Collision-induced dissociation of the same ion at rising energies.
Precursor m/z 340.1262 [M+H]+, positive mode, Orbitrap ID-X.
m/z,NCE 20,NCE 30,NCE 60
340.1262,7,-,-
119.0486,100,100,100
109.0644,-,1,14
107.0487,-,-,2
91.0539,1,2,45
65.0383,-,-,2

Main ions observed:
119.0486 C8H7O+; 91.0539 C7H7+
Assigned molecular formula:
C16H16F3N3O2
Give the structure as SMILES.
Cc1ccccc1C(=O)N1CCCC(c2nnc(C(F)(F)F)o2)C1
